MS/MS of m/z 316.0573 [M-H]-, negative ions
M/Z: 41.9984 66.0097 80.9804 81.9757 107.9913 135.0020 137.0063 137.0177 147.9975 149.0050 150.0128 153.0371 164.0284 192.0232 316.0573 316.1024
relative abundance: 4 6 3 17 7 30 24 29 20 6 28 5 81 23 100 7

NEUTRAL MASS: 317.0657
CANDIDATE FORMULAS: C20H9F2NO (-2.0 ppm), C15H15N3OS2 (-3.4 ppm), C15H7N7O2 (-4.9 ppm); 31 CHNOPSFCl formulas within 5 ppm
FORMULA: C15H15N3OS2
FRAGMENTS: 192.0232 C8H6N3OS-; 164.0284 C7H6N3S-; 150.0128 C6H4N3S-; 149.0050 C6H3N3S-; 147.9975 C6H2N3S-; 137.0177 C6H5N2S-; 137.0063 C7H5OS-; 135.0020 C6H3N2S-
SMILES: CSc1ccc(C(O)CNc2ncnc3ccsc23)cc1
INSTRUMENT: Orbitrap ID-X, MSn scans merged into one pseudo-MS2
COLLISION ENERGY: NCE 20/30/40/60 merged
